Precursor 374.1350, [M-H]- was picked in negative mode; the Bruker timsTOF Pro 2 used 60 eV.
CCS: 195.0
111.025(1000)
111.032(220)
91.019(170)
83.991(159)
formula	C19H22FN3O2S
smiles	O=C(NC(c1nccs1)C1CC1)N1CCC(Oc2ccc(F)cc2)CC1
name	N-[cyclopropyl(1,3-thiazol-2-yl)methyl]-4-(4-fluorophenoxy)piperidine-1-carboxamide
